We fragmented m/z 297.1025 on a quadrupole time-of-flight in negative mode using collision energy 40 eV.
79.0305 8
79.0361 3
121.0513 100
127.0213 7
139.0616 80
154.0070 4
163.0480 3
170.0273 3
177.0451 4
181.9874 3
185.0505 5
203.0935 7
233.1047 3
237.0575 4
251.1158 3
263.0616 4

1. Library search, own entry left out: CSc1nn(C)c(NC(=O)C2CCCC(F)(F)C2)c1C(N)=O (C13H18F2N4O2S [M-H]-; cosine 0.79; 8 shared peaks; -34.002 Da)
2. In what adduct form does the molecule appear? [M-H]-
3. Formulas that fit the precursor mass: C12H18N4O3S (-0.6 ppm), C10H12F2N8O (-1.5 ppm), C14H19ClN2O3 (+4.5 ppm); 38 CHNOPSFCl formulas within 10 ppm
4. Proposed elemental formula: C12H18N4O3S
5. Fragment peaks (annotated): 203.0935 C10H11N4O-; 185.0505 C6H9N4OS-; 154.0070 C5H4N3OS-; 139.0616 C5H7N4O-; 121.0513 C5H5N4-
6. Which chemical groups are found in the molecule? amide; thioether; pyrazole
7. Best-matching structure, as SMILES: CSc1nn(C)c(NC(=O)CC2CCCO2)c1C(N)=O
